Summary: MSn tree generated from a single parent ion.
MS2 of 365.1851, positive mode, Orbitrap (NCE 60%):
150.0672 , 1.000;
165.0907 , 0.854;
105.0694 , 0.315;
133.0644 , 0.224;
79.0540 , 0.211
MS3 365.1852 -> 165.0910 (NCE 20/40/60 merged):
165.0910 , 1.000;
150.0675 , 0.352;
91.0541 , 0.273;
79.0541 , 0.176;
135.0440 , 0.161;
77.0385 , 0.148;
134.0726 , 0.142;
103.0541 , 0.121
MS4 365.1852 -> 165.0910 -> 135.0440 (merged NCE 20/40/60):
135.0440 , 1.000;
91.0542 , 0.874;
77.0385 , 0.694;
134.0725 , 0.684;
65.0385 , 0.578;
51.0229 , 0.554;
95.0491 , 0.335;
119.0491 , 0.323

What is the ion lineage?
C22H25N2O3+ -(C12H12N2O)-> C10H13O2+ -(C2H6)-> C8H7O2+
{"adduct": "[M+H]+", "formula": "C22H24N2O3", "smiles": "COc1ccc(CCn2c(C)nc(=O)c(-c3ccccc3)c2C)cc1OC"}
